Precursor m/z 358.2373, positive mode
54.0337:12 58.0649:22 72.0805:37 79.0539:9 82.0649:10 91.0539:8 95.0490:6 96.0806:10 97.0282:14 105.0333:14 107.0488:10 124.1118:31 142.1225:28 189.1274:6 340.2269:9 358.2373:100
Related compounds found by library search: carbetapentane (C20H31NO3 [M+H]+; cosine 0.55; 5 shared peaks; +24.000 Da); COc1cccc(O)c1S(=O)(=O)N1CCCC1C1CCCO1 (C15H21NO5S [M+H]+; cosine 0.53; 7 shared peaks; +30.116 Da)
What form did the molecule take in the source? [M+H]+
Best-fit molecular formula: C22H31NO3
Peak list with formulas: 142.1225 C8H16NO+; 124.1118 C8H14N+; 105.0333 C7H5O+; 72.0805 C4H10N+; 58.0649 C3H8N+
Class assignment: Benzene and substituted derivatives
List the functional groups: ester; alcohol; tertiary amine; benzene ring; alkyne
Structure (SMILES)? CCN(CC)CC#CCOC(=O)C(O)(c1ccccc1)C1CCCCC1
State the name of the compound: oxybutynin
Instrument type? Orbitrap ID-X, MSn scans merged into one pseudo-MS2
Energy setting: stepped or merged NCE 20/30/40/60
